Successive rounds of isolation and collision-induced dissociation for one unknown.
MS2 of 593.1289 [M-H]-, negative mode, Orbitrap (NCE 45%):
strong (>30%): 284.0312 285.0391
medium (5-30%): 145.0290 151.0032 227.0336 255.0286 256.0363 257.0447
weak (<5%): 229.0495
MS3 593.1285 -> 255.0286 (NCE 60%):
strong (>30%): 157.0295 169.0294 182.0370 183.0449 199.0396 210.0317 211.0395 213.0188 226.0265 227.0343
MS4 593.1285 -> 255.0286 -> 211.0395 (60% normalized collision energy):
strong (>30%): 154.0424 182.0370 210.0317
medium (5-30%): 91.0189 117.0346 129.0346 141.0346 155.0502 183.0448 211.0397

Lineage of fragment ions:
C30H25O13- -(C16H18O8)-> C14H7O5- -(CO2)-> C13H7O3-
FORMULA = C30H26O13
NP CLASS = Shikimates and Phenylpropanoids / Flavonoids / Flavonols
NAME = Tiliroside
SMILES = O=C(C=Cc1ccc(O)cc1)OCC1OC(Oc2c(-c3ccc(O)cc3)oc3cc(O)cc(O)c3c2=O)C(O)C(O)C1O
